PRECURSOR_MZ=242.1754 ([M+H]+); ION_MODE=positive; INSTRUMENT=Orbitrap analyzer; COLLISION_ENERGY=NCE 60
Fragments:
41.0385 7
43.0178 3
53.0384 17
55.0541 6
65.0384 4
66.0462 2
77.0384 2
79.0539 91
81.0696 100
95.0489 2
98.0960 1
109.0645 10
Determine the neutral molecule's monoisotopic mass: 241.1678. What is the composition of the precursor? C13H24NO3+. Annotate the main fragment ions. 109.0645 C7H9O+, 81.0696 C6H9+, 79.0539 C6H7+, 53.0384 C4H5+, 41.0385 C3H5+. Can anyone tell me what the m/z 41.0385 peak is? C3H5+. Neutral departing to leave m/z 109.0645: C6H15NO2. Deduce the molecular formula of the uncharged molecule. C13H23NO3. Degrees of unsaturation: 3. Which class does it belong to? Lipids and lipid-like molecules > Fatty Acyls > Fatty amides. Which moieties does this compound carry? amide, alcohol. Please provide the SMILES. CC=CC=C(C)C(=O)NC(CO)C(C)(O)CC.
